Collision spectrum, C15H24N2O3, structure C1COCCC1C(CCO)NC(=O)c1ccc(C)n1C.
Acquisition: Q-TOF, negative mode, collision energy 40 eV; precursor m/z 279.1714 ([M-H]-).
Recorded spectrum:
high, > 30 %: 137.0714 [C7H9N2O-]
mid, 5–30 %: 261.1601 [C15H21N2O2-]; 163.0895 [C9H11N2O-]; 140.0721 [C7H10NO2-]; 110.0610 [C6H8NO-]; 93.0464 [C5H5N2-]
low, ≤ 5 %: 279.1731 [C15H23N2O3-]
Collision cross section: 172.5
